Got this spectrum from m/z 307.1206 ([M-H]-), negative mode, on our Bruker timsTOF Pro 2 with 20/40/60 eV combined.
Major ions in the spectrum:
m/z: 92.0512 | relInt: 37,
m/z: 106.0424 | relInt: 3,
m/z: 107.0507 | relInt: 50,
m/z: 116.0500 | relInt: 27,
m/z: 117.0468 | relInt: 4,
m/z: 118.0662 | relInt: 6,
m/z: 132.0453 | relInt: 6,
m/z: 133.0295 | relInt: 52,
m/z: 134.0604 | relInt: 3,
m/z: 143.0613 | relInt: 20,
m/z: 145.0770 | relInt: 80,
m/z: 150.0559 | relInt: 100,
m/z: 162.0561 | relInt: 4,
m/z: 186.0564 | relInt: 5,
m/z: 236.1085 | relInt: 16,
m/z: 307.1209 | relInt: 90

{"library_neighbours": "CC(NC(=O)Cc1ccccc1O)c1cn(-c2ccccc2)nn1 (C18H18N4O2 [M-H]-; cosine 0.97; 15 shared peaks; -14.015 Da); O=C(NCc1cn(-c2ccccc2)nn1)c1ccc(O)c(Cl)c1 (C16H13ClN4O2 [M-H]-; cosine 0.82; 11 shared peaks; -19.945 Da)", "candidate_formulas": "C17H16N4O2 (+1.8 ppm), C16H21ClN2O2 (-4.2 ppm), C13H24O6S (-4.8 ppm), C14H26ClO3P (-9.5 ppm); 36 CHNOPSFCl formulas within 10 ppm", "formula": "C17H16N4O2", "fragments": "150.0559 C8H8NO2-, 133.0295 C8H5O2-, 107.0507 C7H7O-", "smiles": "c1ccc(CC(=O)NCc2cn(-c3ccccc3)nn2)c(O)c1"}
